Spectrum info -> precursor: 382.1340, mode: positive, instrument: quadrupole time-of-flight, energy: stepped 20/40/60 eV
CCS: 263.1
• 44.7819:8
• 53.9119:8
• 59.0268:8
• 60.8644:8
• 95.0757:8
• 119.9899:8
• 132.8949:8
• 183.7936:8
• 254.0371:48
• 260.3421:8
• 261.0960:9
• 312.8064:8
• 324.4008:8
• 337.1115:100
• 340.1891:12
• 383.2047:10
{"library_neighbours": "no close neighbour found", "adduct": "[M+H]+", "formula": "C19H19N5O2S", "precursor_ion": "C19H20N5O2S+", "smiles": "NC(=O)C1CCCCN1C(=O)c1nc(-c2cccs2)n(-c2ccccc2)n1"}
